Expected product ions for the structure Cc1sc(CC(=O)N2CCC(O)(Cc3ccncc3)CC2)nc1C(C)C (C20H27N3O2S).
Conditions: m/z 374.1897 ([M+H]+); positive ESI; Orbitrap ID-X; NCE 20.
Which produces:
mz,intensity
94.0651,6
158.0963,2
175.1231,26
182.0636,4
193.1336,9
200.0740,12
281.1323,67
356.1784,7
374.1894,100
